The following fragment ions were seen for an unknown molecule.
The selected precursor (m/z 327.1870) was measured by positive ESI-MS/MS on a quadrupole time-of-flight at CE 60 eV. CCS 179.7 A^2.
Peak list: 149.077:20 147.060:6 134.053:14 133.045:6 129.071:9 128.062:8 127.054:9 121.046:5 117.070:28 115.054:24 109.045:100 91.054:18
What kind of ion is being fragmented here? [M+H]+. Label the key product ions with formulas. 149.077 C10H10F+; 134.053 C9H7F+; 128.062 C10H8+; 127.054 C10H7+; 117.070 C9H9+; 115.054 C9H7+; 109.045 C7H6F+; 91.054 C7H7+. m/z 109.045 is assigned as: C7H6F+. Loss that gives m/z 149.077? C10H14N2O. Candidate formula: C20H23FN2O. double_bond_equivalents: 10. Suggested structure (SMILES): N1(C(=O)CCC(N)c2ccccc2)CCCC1c1ccc(F)cc1.
